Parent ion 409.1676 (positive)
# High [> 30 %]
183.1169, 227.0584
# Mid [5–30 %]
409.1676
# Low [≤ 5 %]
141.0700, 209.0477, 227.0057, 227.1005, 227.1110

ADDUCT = [M+H]+
FORMULA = C24H25ClN2O2
CLASS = Naphthalenes
SMILES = CC(C)(Cc1ccc2ccccc2c1)NCC(O)COc1cccc(Cl)c1C#N
INSTRUMENT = Orbitrap ID-X
COLLISION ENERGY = NCE 15
